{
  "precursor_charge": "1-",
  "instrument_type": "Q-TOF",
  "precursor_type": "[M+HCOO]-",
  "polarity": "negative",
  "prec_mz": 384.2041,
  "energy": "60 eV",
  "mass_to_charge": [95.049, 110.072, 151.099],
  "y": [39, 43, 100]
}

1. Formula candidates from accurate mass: C19H25N5O (0.0 ppm), C16H26FN5O2 (-3.4 ppm), C18H30ClN3O (-5.4 ppm), C13H30ClN5O3 (+6.4 ppm), C12H30N5O4P (+6.9 ppm); 21 CHNOPSFCl formulas within 10 ppm
2. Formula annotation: C19H25N5O
3. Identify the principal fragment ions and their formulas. 151.099 C7H11N4-; 110.072 C5H8N3-; 95.049 C6H7O-
4. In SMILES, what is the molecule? Cc1nc2n(n1)CC(NC(=O)NCC1(C)Cc3ccccc3C1)CC2
5. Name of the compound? 1-[(2-methyl-2,3-dihydro-1H-inden-2-yl)methyl]-3-{2-methyl-5H,6H,7H,8H-[1,2,4]triazolo[1,5-a]pyridin-6-yl}urea
